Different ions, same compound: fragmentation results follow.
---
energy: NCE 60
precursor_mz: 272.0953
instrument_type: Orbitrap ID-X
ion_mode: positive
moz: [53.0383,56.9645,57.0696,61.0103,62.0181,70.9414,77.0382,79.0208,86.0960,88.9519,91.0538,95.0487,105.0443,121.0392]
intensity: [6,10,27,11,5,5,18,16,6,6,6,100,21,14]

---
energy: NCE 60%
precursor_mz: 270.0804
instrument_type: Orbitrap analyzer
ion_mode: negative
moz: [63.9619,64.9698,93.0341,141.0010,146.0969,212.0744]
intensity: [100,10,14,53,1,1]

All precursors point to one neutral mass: 271.0880 from 272.0953 as [M+H]+; 271.0877 from 270.0804 as [M-H]-.
FORMULA	C12H17NO4S
FRAGMENTS	from the [M+H]+ precursor, 95.0487 C6H7O+; 86.0960 C5H12N+; 77.0382 C6H5+; 57.0696 C4H9+; 53.0383 C4H5+
SMILES	CC(C)CN(CC(=O)O)S(=O)(=O)c1ccccc1
